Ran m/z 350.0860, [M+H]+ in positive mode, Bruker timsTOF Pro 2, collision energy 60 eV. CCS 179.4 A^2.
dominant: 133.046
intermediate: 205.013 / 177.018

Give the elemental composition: C17H16FNO4S. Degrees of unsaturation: 10. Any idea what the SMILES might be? O=C(O)CC1CN(C(=O)c2ccc(-c3ccc(F)cc3)s2)CCO1.
